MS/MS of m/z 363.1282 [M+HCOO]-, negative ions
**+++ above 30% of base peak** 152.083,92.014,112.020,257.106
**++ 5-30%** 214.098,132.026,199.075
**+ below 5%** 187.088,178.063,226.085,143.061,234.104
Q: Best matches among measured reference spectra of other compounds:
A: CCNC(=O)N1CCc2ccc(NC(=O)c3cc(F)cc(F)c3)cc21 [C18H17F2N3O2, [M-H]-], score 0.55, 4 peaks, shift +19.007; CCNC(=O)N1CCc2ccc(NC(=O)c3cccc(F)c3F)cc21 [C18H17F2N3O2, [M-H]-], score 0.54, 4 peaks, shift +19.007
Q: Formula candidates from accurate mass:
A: C13H17F3N4O2 (-1.1 ppm), C12H21F3O6 (+3.1 ppm), C17H25Cl2F (-5.5 ppm), C9H22N2O10 (+8.0 ppm); 47 CHNOPSFCl formulas within 10 ppm
Q: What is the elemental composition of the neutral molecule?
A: C13H17F3N4O2
Q: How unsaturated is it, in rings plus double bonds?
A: 6
Q: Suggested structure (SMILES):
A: COCc1nc(C)cc(N2CC(C(N)=O)C(C(F)(F)F)C2)n1
Q: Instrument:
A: Bruker timsTOF Pro 2
Q: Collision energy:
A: 40 eV
Q: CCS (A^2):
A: 182.0
